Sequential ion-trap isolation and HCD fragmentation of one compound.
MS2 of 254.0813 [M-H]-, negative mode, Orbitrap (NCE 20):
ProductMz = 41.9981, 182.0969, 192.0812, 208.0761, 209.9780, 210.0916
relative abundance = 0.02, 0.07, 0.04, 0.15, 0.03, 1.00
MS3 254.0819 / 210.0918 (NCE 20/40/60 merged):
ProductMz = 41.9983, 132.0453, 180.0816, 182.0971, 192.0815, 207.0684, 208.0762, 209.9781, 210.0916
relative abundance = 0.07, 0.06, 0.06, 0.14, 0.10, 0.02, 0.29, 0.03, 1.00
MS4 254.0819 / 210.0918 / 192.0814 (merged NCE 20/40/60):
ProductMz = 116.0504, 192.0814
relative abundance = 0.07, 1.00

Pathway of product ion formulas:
C15H12NO3-, minus CO2 gives C14H12NO-, minus H2O gives C14H10N-
FORMULA: C15H13NO3
NAME: Amfenac
SMILES: Nc1c(CC(=O)O)cccc1C(=O)c1ccccc1
